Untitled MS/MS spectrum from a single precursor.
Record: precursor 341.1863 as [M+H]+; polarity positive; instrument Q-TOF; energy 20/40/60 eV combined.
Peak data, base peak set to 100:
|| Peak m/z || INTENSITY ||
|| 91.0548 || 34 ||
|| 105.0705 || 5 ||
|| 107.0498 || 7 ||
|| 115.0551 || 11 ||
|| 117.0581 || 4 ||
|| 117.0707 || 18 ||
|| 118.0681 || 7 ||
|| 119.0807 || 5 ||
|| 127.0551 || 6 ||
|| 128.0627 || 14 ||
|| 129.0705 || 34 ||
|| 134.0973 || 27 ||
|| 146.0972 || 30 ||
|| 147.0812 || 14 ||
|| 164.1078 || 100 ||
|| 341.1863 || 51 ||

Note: [M+H]+ assumed; M = 341.1863 - 1.0073 = 340.1790 Da.
The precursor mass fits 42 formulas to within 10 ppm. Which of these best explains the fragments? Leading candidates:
C20H24N2O3 +1.0 ppm, 96%
C13H24N8OS -1.0 ppm, 98%
C14H25N6O2P +4.0 ppm, 98%
C13H21FN8O2 +5.5 ppm, 98%
C16H20N8O +8.9 ppm, 98%
Fragments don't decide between C20H24N2O3 and C16H20N8O here. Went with C20H24N2O3 (+1.0 ppm, RDBE 10).
Breaking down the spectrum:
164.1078 C10H14NO+, loss of C10H11NO2
146.0972 C10H12N+, loss of C10H13NO3
134.0973 C9H12N+, loss of C11H13NO3
129.0705 C10H9+, loss of C10H16N2O3
91.0548 C7H7+, loss of C13H18N2O3; benzyl/tropylium
Give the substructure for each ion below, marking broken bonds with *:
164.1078 *NC1CCOC1c1ccccc1
134.0973 *NCCCc1ccc(*)cc1
Match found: C20H24N2O3 / O1CCC(NC(=O)NCCCc2ccc(O)cc2)C1c1ccccc1
